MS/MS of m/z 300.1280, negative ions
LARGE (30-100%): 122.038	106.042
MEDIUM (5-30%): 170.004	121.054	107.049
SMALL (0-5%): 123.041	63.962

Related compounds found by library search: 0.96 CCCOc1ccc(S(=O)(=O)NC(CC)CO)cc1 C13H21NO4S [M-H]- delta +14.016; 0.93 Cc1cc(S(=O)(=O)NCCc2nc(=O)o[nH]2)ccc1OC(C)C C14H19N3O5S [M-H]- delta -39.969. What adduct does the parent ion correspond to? [M-H]-. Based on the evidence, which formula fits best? C14H23NO4S. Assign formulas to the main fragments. 170.004 C7H6O3S-, 106.042 C7H6O-. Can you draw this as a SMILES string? CCCOc1ccc(S(=O)(=O)NC(CC)CO)cc1C. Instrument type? Bruker timsTOF Pro 2. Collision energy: 60 eV. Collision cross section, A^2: 175.8.
